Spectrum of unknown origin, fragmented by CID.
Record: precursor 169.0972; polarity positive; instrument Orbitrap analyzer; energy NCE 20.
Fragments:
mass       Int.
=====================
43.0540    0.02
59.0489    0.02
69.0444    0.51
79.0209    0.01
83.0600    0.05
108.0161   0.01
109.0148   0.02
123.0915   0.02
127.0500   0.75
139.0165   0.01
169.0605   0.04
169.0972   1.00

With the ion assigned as [M+H]+, the free molecule has mass 169.0972 - 1.0073 = 168.0899.
Searching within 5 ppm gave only C8H12N2O2 (+0.3 ppm, RDBE 4), so the assignment is unambiguous.
Fragments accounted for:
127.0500 C5H7N2O2+, loss of propene (C3H6)
83.0600 C4H7N2+, loss of C4H6O2
69.0444 C3H5N2+, loss of C5H8O2
Fragment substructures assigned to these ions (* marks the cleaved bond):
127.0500 *C(C(=O)O)n1ccnc1
83.0600 *C(*)n1ccnc1
69.0444 *n1ccnc1
Final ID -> CC(C)C(C(=O)O)n1ccnc1 | C8H12N2O2
A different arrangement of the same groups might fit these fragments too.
